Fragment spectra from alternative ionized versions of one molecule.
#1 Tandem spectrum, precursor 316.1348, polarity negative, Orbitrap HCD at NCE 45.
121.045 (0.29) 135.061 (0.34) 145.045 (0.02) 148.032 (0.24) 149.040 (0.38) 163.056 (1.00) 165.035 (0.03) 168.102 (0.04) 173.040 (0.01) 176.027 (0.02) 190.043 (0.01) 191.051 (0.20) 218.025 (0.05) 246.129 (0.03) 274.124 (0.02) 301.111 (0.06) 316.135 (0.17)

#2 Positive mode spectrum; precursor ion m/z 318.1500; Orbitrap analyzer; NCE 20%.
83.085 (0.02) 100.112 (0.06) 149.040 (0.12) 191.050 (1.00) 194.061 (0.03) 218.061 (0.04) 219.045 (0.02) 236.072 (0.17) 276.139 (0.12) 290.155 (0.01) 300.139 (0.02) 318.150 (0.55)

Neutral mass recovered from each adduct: 317.1421 from 316.1348 as [M-H]-, 317.1427 from 318.1500 as [M+H]+.
1. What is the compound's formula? C18H20FNO3
2. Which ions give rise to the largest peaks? from the [M+H]+ precursor, 276.139 C16H19FNO2+; 236.072 C12H11FNO3+; 191.050 C11H8FO2+; 149.040 C9H6FO+; 100.112 C6H14N+
3. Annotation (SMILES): CC(=O)C1=C(O)C(=O)N(C2CCCCC2)C1c1ccc(F)cc1
4. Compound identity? 4-acetyl-1-cyclohexyl-5-(4-fluorophenyl)-3-hydroxy-1,5-dihydro-2H-pyrrol-2-one
